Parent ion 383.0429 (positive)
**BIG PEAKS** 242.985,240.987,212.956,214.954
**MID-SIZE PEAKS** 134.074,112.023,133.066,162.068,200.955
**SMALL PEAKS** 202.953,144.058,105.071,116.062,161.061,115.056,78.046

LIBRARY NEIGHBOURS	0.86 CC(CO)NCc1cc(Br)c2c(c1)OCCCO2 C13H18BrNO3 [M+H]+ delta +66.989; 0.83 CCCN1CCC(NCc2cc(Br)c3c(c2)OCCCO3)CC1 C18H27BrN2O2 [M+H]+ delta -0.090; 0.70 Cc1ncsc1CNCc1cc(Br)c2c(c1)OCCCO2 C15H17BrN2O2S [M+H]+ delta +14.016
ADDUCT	[M+H]+
NEUTRAL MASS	382.0351
FORMULA	C16H19BrN2O2S
GROUPS	tertiary amine, benzene ring, thiazole, aryl bromide
SMILES	O1CCCOc2cc(Br)c(CN(C)Cc3scnc3C)cc21
NAME	[(8-bromo-3,4-dihydro-2H-1,5-benzodioxepin-7-yl)methyl](methyl)[(4-methyl-1,3-thiazol-5-yl)methyl]amine
INSTRUMENT	Bruker timsTOF Pro 2
COLLISION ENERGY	40 eV
CCS	177.6
